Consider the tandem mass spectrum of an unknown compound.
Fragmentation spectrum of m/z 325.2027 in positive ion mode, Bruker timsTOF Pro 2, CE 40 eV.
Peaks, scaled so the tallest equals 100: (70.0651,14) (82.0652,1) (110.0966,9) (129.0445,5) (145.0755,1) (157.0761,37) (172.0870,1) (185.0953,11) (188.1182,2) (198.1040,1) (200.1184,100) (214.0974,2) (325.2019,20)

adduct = [M+H]+
formula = C19H24N4O
name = 4-(4-{1-azabicyclo[3.2.1]octane-5-carbonyl}piperazin-1-yl)benzonitrile
smiles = N#Cc1ccc(N2CCN(C(=O)C34CCCN(CC3)C4)CC2)cc1
